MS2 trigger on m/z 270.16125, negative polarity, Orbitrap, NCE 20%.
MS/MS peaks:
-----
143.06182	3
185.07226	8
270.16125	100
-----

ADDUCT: [M-H]-
FORMULA: C16H21N3O
GROUPS: amide; benzene ring; imidazole
SMILES: O=C(CCCc1nc2ccccc2[nH]1)NC1CCCC1
